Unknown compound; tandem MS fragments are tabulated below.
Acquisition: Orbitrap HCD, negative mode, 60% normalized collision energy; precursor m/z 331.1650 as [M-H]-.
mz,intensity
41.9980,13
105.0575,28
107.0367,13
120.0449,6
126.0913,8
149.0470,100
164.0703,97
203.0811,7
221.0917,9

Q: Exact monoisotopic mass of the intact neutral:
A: 332.1736
Q: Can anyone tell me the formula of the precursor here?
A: C18H23N2O4-
Q: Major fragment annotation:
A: 221.0917 C11H13N2O3-; 203.0811 C11H11N2O2-; 164.0703 C9H10NO2-; 149.0470 C8H7NO2-; 126.0913 C7H12NO-; 107.0367 C6H5NO-; 105.0575 C7H7N-; 41.9980 CNO-
Q: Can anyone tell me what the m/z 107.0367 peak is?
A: C6H5NO-
Q: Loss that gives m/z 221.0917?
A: C7H10O
Q: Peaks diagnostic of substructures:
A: 41.9980 = cyanate
Q: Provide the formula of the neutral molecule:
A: C18H24N2O4
Q: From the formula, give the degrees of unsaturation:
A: 8
Q: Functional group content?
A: ester; amide; methoxy; benzene ring
Q: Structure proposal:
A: COC(=O)c1ccc(NC(=O)CNC(=O)C2CCCCC2)c(C)c1
